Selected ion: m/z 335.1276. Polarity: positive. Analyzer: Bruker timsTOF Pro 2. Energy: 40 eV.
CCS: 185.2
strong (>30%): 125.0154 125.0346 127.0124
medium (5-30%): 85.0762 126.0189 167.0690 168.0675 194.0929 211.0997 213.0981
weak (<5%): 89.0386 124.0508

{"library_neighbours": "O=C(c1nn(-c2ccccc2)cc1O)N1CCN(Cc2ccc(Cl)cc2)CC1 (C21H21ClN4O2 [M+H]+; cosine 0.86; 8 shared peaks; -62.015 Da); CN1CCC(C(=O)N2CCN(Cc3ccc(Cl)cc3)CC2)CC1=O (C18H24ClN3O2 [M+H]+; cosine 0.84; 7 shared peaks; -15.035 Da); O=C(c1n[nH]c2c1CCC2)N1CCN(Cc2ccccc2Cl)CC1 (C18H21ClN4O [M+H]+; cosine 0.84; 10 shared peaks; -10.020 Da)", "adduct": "[M+H]+", "neutral_mass": "334.1197", "candidate_formulas": "C16H19ClN4O2 (+2.0 ppm), C11H24F2N2O3S2 (+2.0 ppm), C16H21F3O2S (-3.3 ppm), C16H27ClOS2 (+3.4 ppm), C13H23Cl2F3N2 (+3.8 ppm); 74 CHNOPSFCl formulas within 10 ppm", "formula": "C16H19ClN4O2", "fragments": "211.0997 C11H16ClN2+; 194.0929 C9H12N3O2+; 125.0346 C5H5N2O2+; 125.0154 C7H6Cl+; 124.0508 C5H6N3O+; 89.0386 C7H5+; 85.0762 C4H9N2+", "smiles": "C1CN(Cc2cccc(Cl)c2)CCN1C(=O)c1[nH]nc(C)c1O"}
